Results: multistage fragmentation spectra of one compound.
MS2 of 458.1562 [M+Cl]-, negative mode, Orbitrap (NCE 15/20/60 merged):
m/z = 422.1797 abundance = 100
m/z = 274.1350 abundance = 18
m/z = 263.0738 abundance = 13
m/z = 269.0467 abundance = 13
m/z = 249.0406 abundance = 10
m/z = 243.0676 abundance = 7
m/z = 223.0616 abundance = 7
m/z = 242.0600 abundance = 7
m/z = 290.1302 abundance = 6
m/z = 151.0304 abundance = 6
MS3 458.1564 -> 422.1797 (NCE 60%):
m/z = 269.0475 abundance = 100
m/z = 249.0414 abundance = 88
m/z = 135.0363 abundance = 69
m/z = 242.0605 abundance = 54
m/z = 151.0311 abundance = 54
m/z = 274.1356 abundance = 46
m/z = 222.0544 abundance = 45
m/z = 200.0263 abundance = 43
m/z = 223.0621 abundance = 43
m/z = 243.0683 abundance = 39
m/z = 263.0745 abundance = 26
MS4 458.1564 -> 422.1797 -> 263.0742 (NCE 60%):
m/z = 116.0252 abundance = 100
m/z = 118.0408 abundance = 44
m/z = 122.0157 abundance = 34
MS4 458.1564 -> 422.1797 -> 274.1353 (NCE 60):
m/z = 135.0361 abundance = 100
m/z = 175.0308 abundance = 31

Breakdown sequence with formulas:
C20H24ClF3N5O2- -(ClH)-> C20H23F3N5O2-
{"formula": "C20H24F3N5O2", "smiles": "CC1CCCCN1CC(=O)Nc1ccc(F)c(NC(=O)c2cnn(C)c2C(F)F)c1"}
